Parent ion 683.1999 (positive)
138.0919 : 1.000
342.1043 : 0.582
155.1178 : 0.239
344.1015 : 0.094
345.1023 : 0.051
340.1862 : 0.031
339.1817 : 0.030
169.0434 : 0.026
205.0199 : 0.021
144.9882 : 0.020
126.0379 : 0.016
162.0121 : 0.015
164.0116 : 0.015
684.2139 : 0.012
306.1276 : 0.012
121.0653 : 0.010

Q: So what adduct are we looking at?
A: [2M+H]+
Q: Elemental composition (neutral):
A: C15H20ClN3O2S
Q: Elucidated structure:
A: O=C1CC2(NC(=O)NCCc3ccc(Cl)s3)CCCCC2N1
Q: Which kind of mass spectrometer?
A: Bruker timsTOF Pro 2
Q: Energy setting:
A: 20/40/60 eV combined
Q: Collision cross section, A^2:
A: 238.4
